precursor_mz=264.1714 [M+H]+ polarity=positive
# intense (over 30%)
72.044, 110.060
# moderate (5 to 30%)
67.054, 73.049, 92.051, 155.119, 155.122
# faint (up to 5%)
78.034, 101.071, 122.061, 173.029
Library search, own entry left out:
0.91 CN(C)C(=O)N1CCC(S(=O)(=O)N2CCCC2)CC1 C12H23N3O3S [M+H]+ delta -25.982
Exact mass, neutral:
263.1634
Candidate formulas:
C14H21N3O2 (+2.8 ppm), C12H26NO3P (-3.4 ppm), C7H18FN9O (+8.7 ppm), C11H25N3O2S (-10.0 ppm); 8 CHNOPSFCl formulas within 10 ppm
What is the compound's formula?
C14H21N3O2
Elemental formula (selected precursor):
C14H22N3O2+
What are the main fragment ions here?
155.119 C8H15N2O+, 110.060 C6H8NO+, 101.071 C4H9N2O+, 92.051 C6H6N+, 72.044 C3H6NO+, 67.054 C5H7+
Structure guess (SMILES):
Cc1cccc(OC2CCN(C(=O)N(C)C)CC2)n1
Which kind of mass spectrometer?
Bruker timsTOF Pro 2
CE:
40 eV
Collision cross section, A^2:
154.6
